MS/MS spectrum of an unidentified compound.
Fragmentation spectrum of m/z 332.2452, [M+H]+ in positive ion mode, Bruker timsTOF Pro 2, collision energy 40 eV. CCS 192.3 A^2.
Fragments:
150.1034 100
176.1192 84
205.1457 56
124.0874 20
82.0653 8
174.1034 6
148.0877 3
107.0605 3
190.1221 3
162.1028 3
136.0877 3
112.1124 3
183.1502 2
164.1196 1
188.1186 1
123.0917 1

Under [M+H]+, neutral M equals 332.2452 - 1.0073 = 331.2379 Da.
We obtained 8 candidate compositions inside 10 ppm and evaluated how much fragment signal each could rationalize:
C15H30FN5O2 -1.3 ppm, 96%
C18H29N5O +2.2 ppm, 100%
C16H34N3O2P -2.8 ppm, 94%
Most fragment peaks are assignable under C18H29N5O, so it is kept (+2.2 ppm, RDBE 7).
Product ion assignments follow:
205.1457 C11H17N4+, loss of C7H13NO
176.1192 C10H14N3+, loss of C8H16N2O
174.1034 C10H12N3+, loss of C8H18N2O
150.1034 C8H12N3+, loss of C10H18N2O
148.0877 C8H10N3+, loss of C10H20N2O
124.0874 C6H10N3+, loss of C12H20N2O
82.0653 C5H8N+, loss of C13H22N4O
Product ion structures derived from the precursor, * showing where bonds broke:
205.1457 *CN1CCN(c2nc(C)cc(C)n2)CC1
176.1192 *CCN(CC*)c1nc(C)cc(C)n1
174.1034 *CCN(CC*)c1nc(C)cc(C)n1
124.0874 *N(*)c1nc(C)cc(C)n1
Formula C18H29N5O - structure Cc1cc(C)nc(N2CCN(CC(=O)N3CCCCC3C)CC2)n1.
